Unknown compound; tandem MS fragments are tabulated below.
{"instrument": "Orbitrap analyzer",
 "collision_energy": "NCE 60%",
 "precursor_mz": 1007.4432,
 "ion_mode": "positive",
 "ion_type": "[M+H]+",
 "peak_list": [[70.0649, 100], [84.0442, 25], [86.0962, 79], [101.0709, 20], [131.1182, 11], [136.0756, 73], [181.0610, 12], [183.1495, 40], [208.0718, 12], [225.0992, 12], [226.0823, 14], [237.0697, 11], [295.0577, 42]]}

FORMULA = C43H66N12O12S2
NAME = oxystin
SMILES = CCC(C)C1NC(=O)C(Cc2ccc(O)cc2)NC(=O)C(N)CSSCC(C(=O)N2CCCC2C(=O)NC(CC(C)C)C(=O)NCC(N)=O)NC(=O)C(CC(N)=O)NC(=O)C(CCC(N)=O)NC1=O
